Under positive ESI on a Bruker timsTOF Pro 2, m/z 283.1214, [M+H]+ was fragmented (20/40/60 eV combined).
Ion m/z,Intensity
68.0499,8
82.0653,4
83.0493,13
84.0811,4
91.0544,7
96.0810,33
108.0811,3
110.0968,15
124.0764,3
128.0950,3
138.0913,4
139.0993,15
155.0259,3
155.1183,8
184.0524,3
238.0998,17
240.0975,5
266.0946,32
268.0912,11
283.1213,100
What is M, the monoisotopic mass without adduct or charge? 282.1135. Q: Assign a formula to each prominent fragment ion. 266.0946 C14H17ClNO2+; 238.0998 C13H17ClNO+; 96.0810 C6H10N+. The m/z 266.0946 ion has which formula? C14H17ClNO2+. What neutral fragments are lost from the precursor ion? H3N (ammonia) to 266.0946; CH3NO (formamide (or NH3 + CO)) to 238.0998. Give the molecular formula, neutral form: C14H19ClN2O2. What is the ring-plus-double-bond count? 6. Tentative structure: CC1CN(CCOc2ccc(Cl)cc2)CC1C(N)=O.
